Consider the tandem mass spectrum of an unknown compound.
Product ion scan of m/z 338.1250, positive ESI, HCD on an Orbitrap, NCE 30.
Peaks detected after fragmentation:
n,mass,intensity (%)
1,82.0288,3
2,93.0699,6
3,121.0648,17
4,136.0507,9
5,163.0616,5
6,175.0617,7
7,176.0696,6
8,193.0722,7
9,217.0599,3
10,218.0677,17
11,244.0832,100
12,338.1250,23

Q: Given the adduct [M+H]+, what is the neutral mass? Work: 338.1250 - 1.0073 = 337.1177 Da.
The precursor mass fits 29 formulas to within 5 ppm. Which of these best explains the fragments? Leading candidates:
C17H15N5O3 +0.7 ppm, 100%
C14H16FN5O4 -2.7 ppm, 100%
C12H16ClN9O +3.2 ppm, 100%
C11H16N9O2P +3.8 ppm, 100%
Rather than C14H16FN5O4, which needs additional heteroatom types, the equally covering C17H15N5O3 is selected (+0.7 ppm, RDBE 13).
Fragment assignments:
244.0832 C11H10N5O2+, loss of C6H6O
218.0677 C9H8N5O2+, loss of C8H8O
193.0722 C8H9N4O2+, loss of C9H7NO
175.0617 C8H7N4O+, loss of C9H9NO2
163.0616 C7H7N4O+, loss of C10H9NO2
121.0648 C8H9O+, loss of C9H7N5O2
93.0699 C7H9+, loss of C10H7N5O3
Observed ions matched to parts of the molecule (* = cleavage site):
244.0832 *CCn1ncc2c(=O)n(Cc3ccon3)cnc21
218.0677 *n1ncc2c(=O)n(Cc3ccon3)cnc21
193.0722 *Cn1cnc2c(cnn2CCO*)c1=O
175.0617 *CCn1ncc2c(=O)n(C*)cnc21
Pretty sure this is O=c1c2cnn(CCOc3ccccc3)c2ncn1Cc1ccon1 - formula checks out as C17H15N5O3.
